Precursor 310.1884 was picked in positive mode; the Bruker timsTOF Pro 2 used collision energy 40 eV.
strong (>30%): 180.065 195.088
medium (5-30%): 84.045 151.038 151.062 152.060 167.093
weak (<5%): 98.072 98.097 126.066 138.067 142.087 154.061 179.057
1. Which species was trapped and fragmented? [M+H]+
2. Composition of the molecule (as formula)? C14H23N5O3
3. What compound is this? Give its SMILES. COc1ncnc(N(C)C)c1NC(=O)N1CC(C)OC(C)C1
4. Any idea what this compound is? N-[4-(dimethylamino)-6-methoxypyrimidin-5-yl]-2,6-dimethylmorpholine-4-carboxamide
